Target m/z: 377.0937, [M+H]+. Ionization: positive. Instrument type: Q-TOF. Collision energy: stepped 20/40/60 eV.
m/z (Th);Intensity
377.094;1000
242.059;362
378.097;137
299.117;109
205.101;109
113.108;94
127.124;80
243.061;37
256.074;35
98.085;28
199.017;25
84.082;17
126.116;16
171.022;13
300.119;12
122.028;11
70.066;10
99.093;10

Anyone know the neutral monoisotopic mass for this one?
376.0860
What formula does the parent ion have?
C15H22ClN2O5S+
Peak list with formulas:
299.117 C14H20ClN2O3+, 256.074 C12H15ClNO3+, 242.059 C11H13ClNO3+, 205.101 C8H17N2O2S+, 127.124 C7H15N2+, 113.108 C6H13N2+
What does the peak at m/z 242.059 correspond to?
C11H13ClNO3+
From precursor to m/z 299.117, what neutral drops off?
CH2O2S
Composition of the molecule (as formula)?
C15H21ClN2O5S
RDBE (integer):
6
Detected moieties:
carboxylic acid, tertiary amine, sulfonamide, benzene ring, piperazine, aryl chloride
Give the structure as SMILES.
CC1CN(CCOc2ccc(C(=O)O)cc2Cl)CCN1S(C)(=O)=O
What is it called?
3-chloro-4-{2-[(3R)-4-methanesulfonyl-3-methylpiperazin-1-yl]ethoxy}benzoic acid
